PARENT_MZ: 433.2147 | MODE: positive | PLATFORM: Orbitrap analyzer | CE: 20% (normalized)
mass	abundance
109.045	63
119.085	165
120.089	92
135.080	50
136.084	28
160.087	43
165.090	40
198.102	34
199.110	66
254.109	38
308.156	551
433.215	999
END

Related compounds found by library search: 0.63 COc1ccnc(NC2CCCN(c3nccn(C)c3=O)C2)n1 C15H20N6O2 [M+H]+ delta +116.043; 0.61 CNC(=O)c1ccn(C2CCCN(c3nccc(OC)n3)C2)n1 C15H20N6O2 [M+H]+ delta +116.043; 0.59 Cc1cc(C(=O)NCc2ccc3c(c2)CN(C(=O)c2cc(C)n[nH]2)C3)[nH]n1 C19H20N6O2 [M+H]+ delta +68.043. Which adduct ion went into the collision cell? [M+H]+. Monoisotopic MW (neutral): 432.2074. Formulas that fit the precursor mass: C24H25FN6O (+0.1 ppm), C18H32F4N2O3S (+1.0 ppm), C25H33ClO4 (+1.6 ppm), C23H29FN2O5 (+3.2 ppm); 68 CHNOPSFCl formulas within 5 ppm. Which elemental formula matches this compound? C24H25FN6O. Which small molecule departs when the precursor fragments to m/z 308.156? C5H7N3O. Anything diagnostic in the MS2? 109.045 = fluorobenzyl. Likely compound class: Organoheterocyclic compounds > Benzimidazoles. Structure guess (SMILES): CN(c1nccc(=O)[nH]1)C1CCN(c2nc3ccccc3n2Cc2ccc(F)cc2)CC1. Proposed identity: Mizolastine.
